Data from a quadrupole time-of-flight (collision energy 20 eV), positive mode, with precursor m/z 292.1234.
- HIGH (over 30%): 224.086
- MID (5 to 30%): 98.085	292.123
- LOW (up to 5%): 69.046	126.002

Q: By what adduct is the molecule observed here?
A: [M+H]+
Q: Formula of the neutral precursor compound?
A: C13H17N5OS
Q: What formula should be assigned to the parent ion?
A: C13H18N5OS+
Q: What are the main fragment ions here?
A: 224.086 C10H14N3OS+; 98.085 C5H10N2+; 69.046 C3H5N2+
Q: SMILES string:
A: Cc1ncsc1C(=O)N1CCN(C)C(c2ncc[nH]2)C1
